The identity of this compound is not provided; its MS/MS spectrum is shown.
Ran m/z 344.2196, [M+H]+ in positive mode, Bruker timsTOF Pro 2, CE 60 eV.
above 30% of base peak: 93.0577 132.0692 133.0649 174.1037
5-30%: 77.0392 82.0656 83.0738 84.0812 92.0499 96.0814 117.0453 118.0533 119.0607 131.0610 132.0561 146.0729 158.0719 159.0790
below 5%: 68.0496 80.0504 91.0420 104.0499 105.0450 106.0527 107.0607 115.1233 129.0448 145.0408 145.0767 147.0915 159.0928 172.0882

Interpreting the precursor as [M+H]+ gives M = 344.2196 - 1.0073, i.e. 343.2123 Da.
Candidates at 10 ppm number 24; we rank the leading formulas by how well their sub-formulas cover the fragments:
C17H25N7O +0.8 ppm, 100%
C14H26FN7O2 -2.6 ppm, 75%
C17H30FN3OS +8.6 ppm, 72%
C15H30N5O2P -4.0 ppm, 71%
Fragments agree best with C17H25N7O, which has 9 rings plus double bonds and a +0.8 ppm error.
Top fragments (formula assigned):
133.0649 C9H9O+, loss of C8H17N7
93.0577 C6H7N+, loss of C11H19N6O
92.0499 C6H6N+, loss of C11H20N6O
83.0738 C5H9N+, loss of C12H17N6O
82.0656 C5H8N+, loss of C12H18N6O
Bond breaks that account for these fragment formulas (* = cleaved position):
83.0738 *CC1CCN(*)C1
82.0656 *CC1CCN(*)C1
The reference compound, n1(-c2ccccc2)nnnc1NC(CC)C(=O)N1CCC(CNC)C1, has the formula C17H25N7O.
